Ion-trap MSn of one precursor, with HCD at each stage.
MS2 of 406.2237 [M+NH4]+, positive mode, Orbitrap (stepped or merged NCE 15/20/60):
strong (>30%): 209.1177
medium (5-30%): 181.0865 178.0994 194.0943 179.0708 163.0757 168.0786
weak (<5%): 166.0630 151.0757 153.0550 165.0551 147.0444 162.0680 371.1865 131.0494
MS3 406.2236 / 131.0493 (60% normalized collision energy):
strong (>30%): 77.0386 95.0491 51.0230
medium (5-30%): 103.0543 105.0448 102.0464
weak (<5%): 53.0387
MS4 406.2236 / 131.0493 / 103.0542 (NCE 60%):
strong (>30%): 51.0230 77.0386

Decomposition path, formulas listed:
C22H32NO6+, minus C13H25NO5 gives C9H7O+, minus CO gives C8H7+
{"formula": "C22H28O6", "smiles": "COc1cc(C=CCO)ccc1OC(C)Cc1cc(OC)c(OC)c(OC)c1"}
